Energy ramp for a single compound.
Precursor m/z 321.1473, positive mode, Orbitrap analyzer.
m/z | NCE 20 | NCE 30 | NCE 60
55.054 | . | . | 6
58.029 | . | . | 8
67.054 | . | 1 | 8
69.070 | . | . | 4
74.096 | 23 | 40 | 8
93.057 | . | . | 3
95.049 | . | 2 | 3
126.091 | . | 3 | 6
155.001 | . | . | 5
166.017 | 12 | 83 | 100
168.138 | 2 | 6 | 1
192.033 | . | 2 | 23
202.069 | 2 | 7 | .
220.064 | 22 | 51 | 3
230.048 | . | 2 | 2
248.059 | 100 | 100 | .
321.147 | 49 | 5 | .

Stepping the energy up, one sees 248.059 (C12H11ClN3O+) lose its lead to 166.017 (C7H5ClN3+).
- Adduct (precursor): [M+H]+
- Molecular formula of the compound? C16H21ClN4O
- SMILES: CN(C(=O)C1CCN(c2ncc(C#N)cc2Cl)CC1)C(C)C
